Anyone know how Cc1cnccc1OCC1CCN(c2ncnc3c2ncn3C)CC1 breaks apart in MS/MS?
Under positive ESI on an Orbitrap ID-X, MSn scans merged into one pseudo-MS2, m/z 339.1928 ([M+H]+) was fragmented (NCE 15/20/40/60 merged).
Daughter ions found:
|m/z|Relative|
|:-:|:-:|
|41.0386|26|
|79.0291|26|
|79.0542|26|
|106.0400|28|
|133.0509|78|
|135.0665|30|
|150.0774|45|
|162.0773|165|
|176.0931|62|
|200.0931|34|
|202.1087|52|
|230.1401|1000|
